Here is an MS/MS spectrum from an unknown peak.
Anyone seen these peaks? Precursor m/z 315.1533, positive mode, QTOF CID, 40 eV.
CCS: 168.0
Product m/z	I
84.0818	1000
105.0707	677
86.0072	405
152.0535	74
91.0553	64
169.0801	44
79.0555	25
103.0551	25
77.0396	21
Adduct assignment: [M+H]+
If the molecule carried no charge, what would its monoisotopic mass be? 314.1453
What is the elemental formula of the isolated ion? C18H23N2OS+
What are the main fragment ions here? 105.0707 C8H9+, 86.0072 C3H4NS+, 84.0818 C5H10N+
Composition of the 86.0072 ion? C3H4NS+
Product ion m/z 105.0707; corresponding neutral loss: C10H14N2OS
Key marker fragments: 91.0553 = benzyl/tropylium; 84.0818 = tetrahydropyridinium (piperidine type); 77.0396 = phenyl
Suggest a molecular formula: C18H22N2OS
What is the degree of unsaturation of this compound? 9
Functional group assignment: amide, benzene ring, piperidine, thiazole
Structure, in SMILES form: CC(CC(=O)N1CCCCC1c1nccs1)c1ccccc1
